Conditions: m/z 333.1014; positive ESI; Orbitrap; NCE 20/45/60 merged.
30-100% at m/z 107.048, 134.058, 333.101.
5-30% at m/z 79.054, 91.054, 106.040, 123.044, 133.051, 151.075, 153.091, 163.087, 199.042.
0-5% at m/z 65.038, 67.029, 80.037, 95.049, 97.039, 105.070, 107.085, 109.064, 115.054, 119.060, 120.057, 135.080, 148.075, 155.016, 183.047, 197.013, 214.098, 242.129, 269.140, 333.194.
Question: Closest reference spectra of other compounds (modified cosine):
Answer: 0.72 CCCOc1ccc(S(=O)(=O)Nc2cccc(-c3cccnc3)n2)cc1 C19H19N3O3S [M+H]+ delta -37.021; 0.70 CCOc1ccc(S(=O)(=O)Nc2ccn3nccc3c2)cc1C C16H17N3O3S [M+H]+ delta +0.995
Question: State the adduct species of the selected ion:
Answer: [M+H]+
Question: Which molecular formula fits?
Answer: C15H16N4O3S
Question: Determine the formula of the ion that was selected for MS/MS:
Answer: C15H17N4O3S+
Question: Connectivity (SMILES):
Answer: CCOc1ccc(S(=O)(=O)Nc2cnc3ccnn3c2)cc1C
